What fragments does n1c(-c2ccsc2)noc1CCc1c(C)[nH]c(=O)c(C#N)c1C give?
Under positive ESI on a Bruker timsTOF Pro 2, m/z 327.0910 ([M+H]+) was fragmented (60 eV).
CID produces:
MAJOR [>30%]: 161.0717	116.0500	133.0769	118.0531	175.0885	142.0534	106.0657	143.0615
CCS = 173.6
